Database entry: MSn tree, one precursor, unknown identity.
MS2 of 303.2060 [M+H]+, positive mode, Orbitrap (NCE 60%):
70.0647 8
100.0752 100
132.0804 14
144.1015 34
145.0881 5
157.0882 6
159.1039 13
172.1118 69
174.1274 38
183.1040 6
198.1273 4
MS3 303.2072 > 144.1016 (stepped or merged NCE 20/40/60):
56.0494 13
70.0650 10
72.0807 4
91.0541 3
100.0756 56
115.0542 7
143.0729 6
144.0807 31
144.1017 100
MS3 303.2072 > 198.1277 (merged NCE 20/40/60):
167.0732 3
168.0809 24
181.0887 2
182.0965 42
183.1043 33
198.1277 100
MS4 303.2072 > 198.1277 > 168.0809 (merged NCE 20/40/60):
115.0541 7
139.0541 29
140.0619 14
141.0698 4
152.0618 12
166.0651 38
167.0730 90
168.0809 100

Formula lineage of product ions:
C18H27N2O2+ -(C11H13N)-> C7H14NO2+
C18H27N2O2+ -(C4H11NO2)-> C14H16N+ -(C2H6)-> C12H10N+
{"formula": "C18H26N2O2", "smiles": "Cc1ccc2c(c1)c(C)c(C)n2CC(O)CN1CCOCC1"}
